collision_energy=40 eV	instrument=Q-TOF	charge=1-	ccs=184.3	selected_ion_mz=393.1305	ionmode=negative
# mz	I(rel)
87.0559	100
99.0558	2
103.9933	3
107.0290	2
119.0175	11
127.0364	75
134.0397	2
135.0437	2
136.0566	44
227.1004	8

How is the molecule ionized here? [M+HCOO]-
Possible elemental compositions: C15H22F2N2O3S (+1.1 ppm), C16H25ClO6 (-4.8 ppm), C15H25ClF4S (+6.1 ppm), C23H21FS (-7.2 ppm), C17H21ClN4O2 (-8.6 ppm); 85 CHNOPSFCl formulas within 10 ppm
Formula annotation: C15H22F2N2O3S
Anyone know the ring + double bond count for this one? 5
Connectivity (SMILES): CCN(C(=O)NCCc1cccc(F)c1F)C(C)CS(C)(=O)=O
